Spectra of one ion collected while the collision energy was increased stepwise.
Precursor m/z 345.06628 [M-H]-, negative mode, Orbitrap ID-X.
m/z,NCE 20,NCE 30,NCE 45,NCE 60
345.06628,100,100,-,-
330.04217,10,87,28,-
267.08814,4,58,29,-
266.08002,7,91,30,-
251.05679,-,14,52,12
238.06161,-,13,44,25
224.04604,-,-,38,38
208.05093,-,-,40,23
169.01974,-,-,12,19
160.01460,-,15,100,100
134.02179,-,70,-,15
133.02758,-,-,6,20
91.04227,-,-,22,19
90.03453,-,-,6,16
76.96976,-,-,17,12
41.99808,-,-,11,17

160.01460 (C7H2N3O2-) becomes the base peak at high energy, while 345.06628 (C15H13N4O4S-) holds that role at low energy.
{"fragments": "330.04217 C14H10N4O4S-; 267.08814 C14H11N4O2-; 266.08002 C14H10N4O2-; 251.05679 C13H7N4O2-; 238.06161 C13H8N3O2-; 208.05093 C12H6N3O-; 160.01460 C7H2N3O2-; 133.02758 C6H3N3O-", "formula": "C15H14N4O4S", "smiles": "Cc1noc2ncc(NC(=O)c3cccc(NS(C)(=O)=O)c3)cc12"}
